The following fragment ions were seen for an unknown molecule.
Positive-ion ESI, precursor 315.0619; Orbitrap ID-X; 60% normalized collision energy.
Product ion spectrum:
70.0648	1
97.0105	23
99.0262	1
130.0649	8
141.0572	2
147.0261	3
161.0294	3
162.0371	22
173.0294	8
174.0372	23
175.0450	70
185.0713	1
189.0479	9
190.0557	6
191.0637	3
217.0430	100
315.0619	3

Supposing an [M+H]+ ion, M works out to 315.0619 - 1.0073 = 314.0546 Da.
5 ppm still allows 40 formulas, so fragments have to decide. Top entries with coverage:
C16H14N2OS2 -0.4 ppm, 100%
C8H16ClFN6S2 -1.3 ppm, 100%
C13H12F2N2O3S +3.0 ppm, 100%
C13H15FN2O2S2 -4.1 ppm, 100%
Result: C16H14N2OS2 (-0.4 ppm, RDBE 11). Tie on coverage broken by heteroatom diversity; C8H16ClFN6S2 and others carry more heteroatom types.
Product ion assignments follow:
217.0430 C11H9N2OS+, loss of C5H6S
191.0637 C10H11N2S+, loss of C6H4OS
190.0557 C10H10N2S+, loss of C6H5OS
189.0479 C10H9N2S+, loss of C6H6OS
175.0450 C10H9NS+, loss of C6H6NOS
174.0372 C10H8NS+, loss of C6H7NOS
173.0294 C10H7NS+, loss of C6H8NOS
162.0371 C9H8NS+, loss of C7H7NOS
97.0105 C5H5S+, loss of C11H10N2OS
Product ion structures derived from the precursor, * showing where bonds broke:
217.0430 *C(=O)NCc1ccnc(-c2cccs2)c1
191.0637 *NCc1ccnc(-c2cccs2)c1
190.0557 *NCc1ccnc(-c2cccs2)c1
189.0479 *NCc1ccnc(-c2cccs2)c1
Result: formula C16H14N2OS2, SMILES O=C(Cc1ccsc1)NCc1ccnc(-c2cccs2)c1
